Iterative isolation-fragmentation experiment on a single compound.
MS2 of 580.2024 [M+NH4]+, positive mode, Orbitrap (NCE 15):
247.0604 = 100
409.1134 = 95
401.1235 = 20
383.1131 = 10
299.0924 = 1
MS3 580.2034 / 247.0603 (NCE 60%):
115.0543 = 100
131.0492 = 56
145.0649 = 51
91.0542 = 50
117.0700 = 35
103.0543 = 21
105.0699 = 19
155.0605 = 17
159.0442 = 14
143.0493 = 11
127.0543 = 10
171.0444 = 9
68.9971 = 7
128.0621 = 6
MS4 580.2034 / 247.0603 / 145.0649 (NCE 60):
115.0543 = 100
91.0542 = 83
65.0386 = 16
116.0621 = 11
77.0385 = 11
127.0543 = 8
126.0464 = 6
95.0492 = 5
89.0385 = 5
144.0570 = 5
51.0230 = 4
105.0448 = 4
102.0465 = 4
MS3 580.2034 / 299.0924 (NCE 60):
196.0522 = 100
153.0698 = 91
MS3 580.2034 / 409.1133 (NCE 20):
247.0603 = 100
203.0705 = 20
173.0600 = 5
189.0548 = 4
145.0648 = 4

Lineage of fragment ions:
C27H34NO13+, minus C14H23NO8 gives C13H11O5+, minus C3H2O4 gives C10H9O+
C27H34NO13+, minus C10H19NO8 gives C17H15O5+
C27H34NO13+, minus C8H13NO3 gives C19H21O10+
1. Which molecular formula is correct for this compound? C27H30O13
2. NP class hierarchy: Shikimates and Phenylpropanoids / Lignans
3. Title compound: alpha-peltatin-beta-D-glucoside
4. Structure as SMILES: COc1cc(C2c3cc4c(c(OC5OC(CO)C(O)C(O)C5O)c3CC3COC(=O)C32)OCO4)cc(OC)c1O
